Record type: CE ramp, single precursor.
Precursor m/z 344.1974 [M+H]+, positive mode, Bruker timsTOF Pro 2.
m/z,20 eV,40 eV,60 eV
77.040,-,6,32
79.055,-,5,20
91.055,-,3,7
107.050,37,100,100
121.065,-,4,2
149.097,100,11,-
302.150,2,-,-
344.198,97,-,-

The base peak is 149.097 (C10H13O+) when the collision energy is low and 107.050 (C7H7O+) when it is high.
Which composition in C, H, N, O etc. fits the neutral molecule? C19H25N3O3. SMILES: Cc1nnc(C23COCC2CN(Cc2ccccc2OC(C)C)C3)o1.
